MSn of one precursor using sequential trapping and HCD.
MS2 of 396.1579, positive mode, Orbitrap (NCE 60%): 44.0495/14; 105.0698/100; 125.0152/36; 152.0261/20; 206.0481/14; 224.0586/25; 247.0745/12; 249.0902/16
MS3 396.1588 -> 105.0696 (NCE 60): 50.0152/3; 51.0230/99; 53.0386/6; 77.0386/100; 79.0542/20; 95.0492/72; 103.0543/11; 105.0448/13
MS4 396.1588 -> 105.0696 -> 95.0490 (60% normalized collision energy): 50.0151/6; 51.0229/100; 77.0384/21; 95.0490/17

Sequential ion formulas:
C21H23ClN5O+ -(C13H14ClN5O)-> C8H9+
1. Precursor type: [M+H]+
2. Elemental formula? C21H22ClN5O
3. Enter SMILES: CC(NC(=O)N1CCn2c(Cc3ccccc3Cl)nnc2C1)c1ccccc1
